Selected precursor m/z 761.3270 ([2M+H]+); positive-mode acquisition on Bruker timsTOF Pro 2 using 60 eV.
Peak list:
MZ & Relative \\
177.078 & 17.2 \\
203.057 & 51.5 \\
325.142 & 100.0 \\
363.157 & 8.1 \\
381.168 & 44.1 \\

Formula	C19H20N6O3
Groups	amide; benzene ring; pyrazole
Smiles	CCC(=O)Nc1ccc(NC(=O)c2cnn(-c3ccc(=O)[nH]n3)c2C)cc1C
